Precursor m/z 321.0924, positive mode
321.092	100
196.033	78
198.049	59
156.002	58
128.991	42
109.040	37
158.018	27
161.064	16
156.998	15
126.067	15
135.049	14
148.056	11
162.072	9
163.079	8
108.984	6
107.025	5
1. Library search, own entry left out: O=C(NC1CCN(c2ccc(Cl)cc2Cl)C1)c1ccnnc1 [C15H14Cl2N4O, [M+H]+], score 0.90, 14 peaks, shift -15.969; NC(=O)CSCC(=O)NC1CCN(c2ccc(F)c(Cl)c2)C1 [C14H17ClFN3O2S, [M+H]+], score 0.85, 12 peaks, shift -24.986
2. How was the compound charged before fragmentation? [M+H]+
3. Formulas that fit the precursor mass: C20H13FO3 (+0.8 ppm), C12H23ClF2OS2 (+1.3 ppm), C17H14F2O4 (-2.8 ppm), C15H14ClFN4O (+3.5 ppm); 81 CHNOPSFCl formulas within 10 ppm
4. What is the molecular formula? C15H14ClFN4O
5. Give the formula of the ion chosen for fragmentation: C15H15ClFN4O+
6. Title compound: N-[1-(3-chloro-4-fluorophenyl)pyrrolidin-3-yl]pyridazine-4-carboxamide
7. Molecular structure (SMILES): O=C(NC1CCN(c2ccc(F)c(Cl)c2)C1)c1ccnnc1
8. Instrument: Bruker timsTOF Pro 2
9. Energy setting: stepped 20/40/60 eV
10. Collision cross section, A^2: 177.5
